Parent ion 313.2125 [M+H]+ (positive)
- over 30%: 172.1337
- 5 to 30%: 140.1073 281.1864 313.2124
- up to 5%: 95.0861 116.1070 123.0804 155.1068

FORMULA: C16H28N2O4
FRAGMENTS: 281.1864 C15H25N2O3+; 172.1337 C9H18NO2+; 140.1073 C8H14NO+
NEUTRAL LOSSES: CH4O (methanol) to 281.1864
SMILES: COC(=O)C1CCCCCC1NC(=O)NC1CCC(O)CC1
NAME: methyl 2-{[(4-hydroxycyclohexyl)carbamoyl]amino}cycloheptane-1-carboxylate
INSTRUMENT: Bruker timsTOF Pro 2
COLLISION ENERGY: 20 eV
CCS: 177.6
